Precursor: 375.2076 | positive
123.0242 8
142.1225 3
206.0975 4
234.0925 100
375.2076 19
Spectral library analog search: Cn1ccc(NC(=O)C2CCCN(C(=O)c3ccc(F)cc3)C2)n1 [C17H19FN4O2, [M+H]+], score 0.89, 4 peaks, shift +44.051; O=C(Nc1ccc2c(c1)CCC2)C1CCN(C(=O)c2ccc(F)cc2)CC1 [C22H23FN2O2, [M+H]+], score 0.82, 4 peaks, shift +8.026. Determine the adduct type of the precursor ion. [M+H]+. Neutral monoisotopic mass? 374.2006. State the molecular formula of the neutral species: C21H27FN2O3. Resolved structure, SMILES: O=C(c1ccc(F)cc1)N1CCCC(C(=O)N2CCOC3CCCCC32)C1. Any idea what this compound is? 4-[1-(4-fluorobenzoyl)piperidine-3-carbonyl]-octahydro-2H-1,4-benzoxazine. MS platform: Orbitrap ID-X. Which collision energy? 20% (normalized).
